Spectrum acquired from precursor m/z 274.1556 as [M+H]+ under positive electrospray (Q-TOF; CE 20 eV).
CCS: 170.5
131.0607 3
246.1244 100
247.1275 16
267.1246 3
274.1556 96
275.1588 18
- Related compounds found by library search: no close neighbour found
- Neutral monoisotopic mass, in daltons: 273.1477
- Write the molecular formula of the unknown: C15H19N3O2
- What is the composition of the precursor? C15H20N3O2+
- Which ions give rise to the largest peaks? 246.1244 C13H16N3O2+
- Substructures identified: methoxy; pyridine
- Which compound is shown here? 4-{1-[5-(1-methoxypropyl)-1,2,4-oxadiazol-3-yl]cyclobutyl}pyridine
- Resolved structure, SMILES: CCC(OC)c1nc(C2(c3ccncc3)CCC2)no1
